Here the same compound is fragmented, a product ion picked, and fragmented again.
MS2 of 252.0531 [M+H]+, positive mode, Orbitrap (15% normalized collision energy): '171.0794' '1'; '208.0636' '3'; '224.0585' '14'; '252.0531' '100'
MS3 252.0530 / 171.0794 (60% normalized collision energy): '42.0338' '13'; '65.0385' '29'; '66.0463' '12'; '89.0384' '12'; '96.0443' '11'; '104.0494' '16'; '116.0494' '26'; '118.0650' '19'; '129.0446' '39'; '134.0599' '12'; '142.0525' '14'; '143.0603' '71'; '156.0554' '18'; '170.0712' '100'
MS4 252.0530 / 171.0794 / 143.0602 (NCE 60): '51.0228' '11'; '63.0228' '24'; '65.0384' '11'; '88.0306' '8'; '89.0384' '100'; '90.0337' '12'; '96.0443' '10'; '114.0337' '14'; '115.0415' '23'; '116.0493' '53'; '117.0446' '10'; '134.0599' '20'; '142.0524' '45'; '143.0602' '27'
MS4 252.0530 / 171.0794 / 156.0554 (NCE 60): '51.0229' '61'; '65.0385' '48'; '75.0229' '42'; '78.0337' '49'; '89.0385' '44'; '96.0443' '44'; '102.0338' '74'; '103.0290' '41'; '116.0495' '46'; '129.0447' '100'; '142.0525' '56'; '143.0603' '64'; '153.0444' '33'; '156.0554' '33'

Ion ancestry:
C11H11ClN3O2+, minus CH2ClO2 gives C10H9N3+, minus CH2N gives C9H7N2+
C11H11ClN3O2+, minus CH2ClO2 gives C10H9N3+, minus CH3 gives C9H6N3+
1. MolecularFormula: C11H10ClN3O2
2. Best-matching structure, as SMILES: Cc1cc(C)n(-c2ccc(Cl)c(C(=O)O)n2)n1
